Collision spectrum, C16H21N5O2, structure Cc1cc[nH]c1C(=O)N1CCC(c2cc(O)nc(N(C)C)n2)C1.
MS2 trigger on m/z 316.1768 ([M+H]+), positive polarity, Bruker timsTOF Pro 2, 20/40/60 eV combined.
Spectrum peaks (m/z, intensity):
209.141 999
180.114 284
178.098 161
316.177 122
110.061 120
108.045 66
235.120 48
192.114 27
166.098 26
Ion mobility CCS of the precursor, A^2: 172.8
